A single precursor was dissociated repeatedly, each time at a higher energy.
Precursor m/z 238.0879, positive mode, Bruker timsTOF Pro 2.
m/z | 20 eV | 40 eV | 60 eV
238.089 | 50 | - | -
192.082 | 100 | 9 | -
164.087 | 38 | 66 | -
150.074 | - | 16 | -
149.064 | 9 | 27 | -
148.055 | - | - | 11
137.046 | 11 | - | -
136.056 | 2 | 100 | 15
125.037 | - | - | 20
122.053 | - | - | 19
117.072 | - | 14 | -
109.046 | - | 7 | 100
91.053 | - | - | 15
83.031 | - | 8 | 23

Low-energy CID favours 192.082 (C11H11FNO+), whereas high-energy CID favours 109.046 (C7H6F+).
Q: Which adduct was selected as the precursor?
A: [M+H-CH3OH]+
Q: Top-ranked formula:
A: C13H16FNO4
Q: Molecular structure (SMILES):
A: OC(=O)C(C)(COC)NC(=O)c1cc(C)cc(F)c1
